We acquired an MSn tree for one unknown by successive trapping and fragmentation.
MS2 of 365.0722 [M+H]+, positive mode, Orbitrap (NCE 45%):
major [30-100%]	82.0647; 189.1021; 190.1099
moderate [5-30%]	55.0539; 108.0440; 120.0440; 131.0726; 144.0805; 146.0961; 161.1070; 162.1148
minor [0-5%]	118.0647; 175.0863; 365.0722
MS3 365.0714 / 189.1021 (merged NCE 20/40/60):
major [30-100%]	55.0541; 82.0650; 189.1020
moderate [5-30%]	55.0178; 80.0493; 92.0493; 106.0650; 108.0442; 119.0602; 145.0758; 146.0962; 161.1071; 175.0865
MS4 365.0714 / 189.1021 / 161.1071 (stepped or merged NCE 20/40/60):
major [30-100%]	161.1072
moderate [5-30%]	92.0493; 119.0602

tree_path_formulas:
C17H18ClN2O3S+, minus C6H5ClO2S gives C11H13N2O+, minus CO gives C10H13N2+
{"formula": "C17H17ClN2O3S", "smiles": "O=C1CCCCN1c1ccc(NS(=O)(=O)c2ccccc2Cl)cc1"}
